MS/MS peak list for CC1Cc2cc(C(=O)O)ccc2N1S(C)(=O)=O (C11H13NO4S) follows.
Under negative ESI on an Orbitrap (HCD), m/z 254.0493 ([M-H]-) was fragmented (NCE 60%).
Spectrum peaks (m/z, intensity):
```
63.962   31% (O2S-)
78.985   45% (CH3O2S-)
116.050   100% (C8H6N-)
130.066   10% (C9H8N-)
131.038   2% (C8H5NO-)
132.045   27% (C8H6NO-)
160.040   28% (C9H6NO2-)
180.012   6% (C8H6NO2S-)
```
